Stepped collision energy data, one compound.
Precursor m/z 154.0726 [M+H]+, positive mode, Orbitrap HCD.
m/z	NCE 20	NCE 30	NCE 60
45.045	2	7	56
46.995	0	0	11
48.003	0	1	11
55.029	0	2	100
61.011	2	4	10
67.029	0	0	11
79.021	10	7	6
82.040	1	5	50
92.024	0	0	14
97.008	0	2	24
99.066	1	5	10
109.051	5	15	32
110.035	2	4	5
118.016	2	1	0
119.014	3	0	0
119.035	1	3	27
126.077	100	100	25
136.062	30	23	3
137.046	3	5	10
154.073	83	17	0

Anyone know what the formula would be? C5H7N5O. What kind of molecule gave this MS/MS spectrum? Diazines / Pyrimidines and pyrimidine derivatives. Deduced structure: Nc1ncnc(N)c1NC=O.
